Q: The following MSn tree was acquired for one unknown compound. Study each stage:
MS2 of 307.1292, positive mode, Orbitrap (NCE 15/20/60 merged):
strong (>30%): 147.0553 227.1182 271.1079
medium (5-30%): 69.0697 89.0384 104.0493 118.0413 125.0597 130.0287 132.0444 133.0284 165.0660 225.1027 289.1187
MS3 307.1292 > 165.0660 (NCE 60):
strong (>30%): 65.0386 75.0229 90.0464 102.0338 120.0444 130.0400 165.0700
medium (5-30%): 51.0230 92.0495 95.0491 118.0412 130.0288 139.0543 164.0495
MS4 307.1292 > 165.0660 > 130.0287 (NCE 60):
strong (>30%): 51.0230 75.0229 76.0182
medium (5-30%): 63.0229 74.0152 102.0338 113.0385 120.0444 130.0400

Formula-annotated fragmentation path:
C15H19N2O5+ -(C7H10O3)-> C8H9N2O2+ -(H5NO)-> C8H4NO+
1. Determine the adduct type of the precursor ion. [M+H]+
2. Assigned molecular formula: C15H18N2O5
3. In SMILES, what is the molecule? O=C(O)CCCCCC(=O)NN=Cc1ccccc1C(=O)O
4. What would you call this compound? IDE1
